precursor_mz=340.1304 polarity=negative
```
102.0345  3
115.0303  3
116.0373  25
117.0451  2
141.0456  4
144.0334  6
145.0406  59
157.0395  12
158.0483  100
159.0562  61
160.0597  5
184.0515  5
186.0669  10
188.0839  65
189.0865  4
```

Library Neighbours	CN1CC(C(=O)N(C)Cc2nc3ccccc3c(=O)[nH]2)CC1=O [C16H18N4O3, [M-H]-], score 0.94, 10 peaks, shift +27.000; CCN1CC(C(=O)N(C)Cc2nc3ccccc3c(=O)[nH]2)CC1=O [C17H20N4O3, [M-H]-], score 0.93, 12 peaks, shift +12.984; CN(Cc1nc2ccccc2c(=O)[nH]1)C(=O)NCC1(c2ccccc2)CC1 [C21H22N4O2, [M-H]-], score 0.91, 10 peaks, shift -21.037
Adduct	[M-H]-
Formula	C18H19N3O4
Smiles	Cc1cc(C(C)N(C)Cc2nc3ccccc3c(=O)[nH]2)oc1C(=O)O
Instrument	Bruker timsTOF Pro 2
Collision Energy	60 eV
Ccs	180.8
